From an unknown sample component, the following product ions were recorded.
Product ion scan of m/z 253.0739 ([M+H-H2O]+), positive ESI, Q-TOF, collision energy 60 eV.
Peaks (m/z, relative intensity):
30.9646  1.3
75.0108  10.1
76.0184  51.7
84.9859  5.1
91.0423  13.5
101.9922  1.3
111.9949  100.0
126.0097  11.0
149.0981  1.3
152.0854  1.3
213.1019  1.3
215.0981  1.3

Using [M+H-H2O]+, the arithmetic 253.0739 + 17.0033 gives 270.0772 Da for M.
My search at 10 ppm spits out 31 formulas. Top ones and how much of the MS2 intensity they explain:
C12H15ClN2O3 +0.3 ppm, 97%
C11H15N2O4P +0.9 ppm, 94%
C10H14N4O3S -5.5 ppm, 97%
C9H14F3N2O2P +10.0 ppm, 95%
In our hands C12H15ClN2O3 and C10H14N4O3S covered the product ions equally; we went with C12H15ClN2O3 (+0.3 ppm, RDBE 6).
Fragment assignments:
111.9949 C5H3ClN+, loss of C7H11NO2
76.0184 C5H2N+, loss of C7H12ClNO2
75.0108 C5HN+, loss of C7H13ClNO2
Likely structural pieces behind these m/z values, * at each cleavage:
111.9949 *c1ccc(Cl)cn1
76.0184 *c1ccc(*)nc1
75.0108 *c1ccc(*)nc1
The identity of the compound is c1(C(=O)N2CC(OC)CC2CO)ccc(Cl)cn1, formula C12H15ClN2O3.
